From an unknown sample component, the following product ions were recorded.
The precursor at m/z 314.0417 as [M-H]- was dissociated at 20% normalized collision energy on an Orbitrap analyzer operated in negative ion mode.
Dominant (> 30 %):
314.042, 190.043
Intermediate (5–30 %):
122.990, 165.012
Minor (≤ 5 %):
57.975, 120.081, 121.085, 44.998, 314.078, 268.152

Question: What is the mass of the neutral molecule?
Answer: 315.0500
Question: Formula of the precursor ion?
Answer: C15H12N3OS2-
Question: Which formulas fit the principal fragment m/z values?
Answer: 122.990 C6H3OS-
Question: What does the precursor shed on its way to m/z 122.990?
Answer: C9H9N3S
Question: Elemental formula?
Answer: C15H13N3OS2
Question: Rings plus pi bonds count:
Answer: 11
Question: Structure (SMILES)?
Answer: O=C(Cc1cccs1)Nc1nnc(Cc2ccccc2)s1
